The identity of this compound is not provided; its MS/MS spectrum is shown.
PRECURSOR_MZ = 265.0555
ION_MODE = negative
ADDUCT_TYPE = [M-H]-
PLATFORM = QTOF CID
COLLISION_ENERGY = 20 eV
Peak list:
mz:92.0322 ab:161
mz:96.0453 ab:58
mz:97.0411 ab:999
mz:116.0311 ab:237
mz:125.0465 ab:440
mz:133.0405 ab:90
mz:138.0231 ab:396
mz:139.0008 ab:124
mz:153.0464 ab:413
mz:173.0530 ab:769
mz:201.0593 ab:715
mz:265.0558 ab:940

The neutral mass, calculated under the [M-H]- assumption, is 265.0555 + 1.0073 = 266.0628 Da.
Accurate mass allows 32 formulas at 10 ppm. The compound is C8H9F3N4O3 (+0.4 ppm, 5 rings plus double bonds).
Fragment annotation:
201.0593 C7H7F2N4O-, loss of CHFO2
139.0008 C4H2F3O2-, loss of C4H6N4O
125.0465 C4H5N4O-, loss of C4H3F3O2
92.0322 C3H4F2N-, loss of C5H4FN3O3
Here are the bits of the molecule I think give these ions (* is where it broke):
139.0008 *C(CC(=O)O)C(F)(F)F
125.0465 *NC(=O)c1cn(C)nn1
In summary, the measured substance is Cn1cc(C(=O)NC(CC(=O)O)C(F)(F)F)nn1, of composition C8H9F3N4O3.
